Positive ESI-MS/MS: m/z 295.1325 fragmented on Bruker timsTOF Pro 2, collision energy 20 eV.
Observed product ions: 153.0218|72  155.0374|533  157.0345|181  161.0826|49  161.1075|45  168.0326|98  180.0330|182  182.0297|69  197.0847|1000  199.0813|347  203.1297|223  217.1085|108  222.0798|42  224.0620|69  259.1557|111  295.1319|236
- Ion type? [M+H]+
- Which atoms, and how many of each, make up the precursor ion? C14H20ClN4O+
- Give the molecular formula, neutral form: C14H19ClN4O
- What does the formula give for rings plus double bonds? 7
- What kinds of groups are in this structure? aniline nitrogen; benzene ring; aryl chloride
- Assigned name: 3-chloro-N1-[(5-ethyl-1,2,4-oxadiazol-3-yl)methyl]-N2-(propan-2-yl)benzene-1,2-diamine
- Top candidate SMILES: n1oc(CC)nc1CNc1cccc(Cl)c1NC(C)C
